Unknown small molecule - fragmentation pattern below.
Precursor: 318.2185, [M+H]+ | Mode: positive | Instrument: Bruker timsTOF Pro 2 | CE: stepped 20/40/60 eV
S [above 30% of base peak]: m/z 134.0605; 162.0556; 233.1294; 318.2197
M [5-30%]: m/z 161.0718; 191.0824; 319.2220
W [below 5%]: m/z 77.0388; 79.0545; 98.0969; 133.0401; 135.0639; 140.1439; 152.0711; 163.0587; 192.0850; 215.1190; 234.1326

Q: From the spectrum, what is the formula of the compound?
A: C18H27N3O2
Q: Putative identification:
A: N-[2-methyl-3-(piperidin-1-yl)propyl]-2H,3H,4H-pyrano[2,3-c]pyridine-6-carboxamide
Q: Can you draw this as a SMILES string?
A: CC(CNC(=O)c1cc2c(cn1)OCCC2)CN1CCCCC1
